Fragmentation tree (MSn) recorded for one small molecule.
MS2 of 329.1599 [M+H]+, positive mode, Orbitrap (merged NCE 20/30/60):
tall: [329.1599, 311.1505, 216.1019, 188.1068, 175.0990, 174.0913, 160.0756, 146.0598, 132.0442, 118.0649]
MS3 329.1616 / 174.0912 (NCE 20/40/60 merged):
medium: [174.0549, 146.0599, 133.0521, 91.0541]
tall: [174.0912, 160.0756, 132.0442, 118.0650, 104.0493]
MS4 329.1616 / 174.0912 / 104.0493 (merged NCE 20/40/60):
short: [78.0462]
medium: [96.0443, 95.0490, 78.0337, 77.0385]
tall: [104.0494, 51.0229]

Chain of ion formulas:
C17H21N4O3+, minus C6H9N3O2 gives C11H12NO+, minus C4H6O gives C7H6N+
1. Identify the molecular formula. C17H20N4O3
2. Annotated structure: Cc1noc(CNC(=O)COc2cccc3c2ccn3C(C)C)n1
